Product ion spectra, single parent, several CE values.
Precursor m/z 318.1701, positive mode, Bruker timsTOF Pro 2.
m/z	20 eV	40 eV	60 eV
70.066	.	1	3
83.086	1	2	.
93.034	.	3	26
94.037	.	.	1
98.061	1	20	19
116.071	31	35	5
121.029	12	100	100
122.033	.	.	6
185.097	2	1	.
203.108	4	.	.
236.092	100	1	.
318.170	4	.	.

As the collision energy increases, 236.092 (C12H14NO4+) gives way to 121.029 (C7H5O2+) as the dominant ion.
1. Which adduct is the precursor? [M+H]+
2. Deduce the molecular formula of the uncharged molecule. C18H23NO4
3. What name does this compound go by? 1-[2-(cyclohexyloxy)benzoyl]pyrrolidine-3-carboxylic acid
4. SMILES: O=C(O)C1CCN(C(=O)c2ccccc2OC2CCCCC2)C1
